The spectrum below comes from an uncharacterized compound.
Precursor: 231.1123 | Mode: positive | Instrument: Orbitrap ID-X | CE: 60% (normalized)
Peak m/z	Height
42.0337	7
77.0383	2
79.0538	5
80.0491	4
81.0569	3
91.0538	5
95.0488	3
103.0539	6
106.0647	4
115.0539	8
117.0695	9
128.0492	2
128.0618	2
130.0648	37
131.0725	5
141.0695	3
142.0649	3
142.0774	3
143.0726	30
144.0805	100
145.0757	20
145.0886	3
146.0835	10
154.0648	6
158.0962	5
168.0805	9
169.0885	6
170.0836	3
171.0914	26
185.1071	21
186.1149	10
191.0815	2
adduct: [M+H]+
formula: C13H14N2O2
smiles: Cc1cc(C)n(-c2ccc(CC(=O)O)cc2)n1
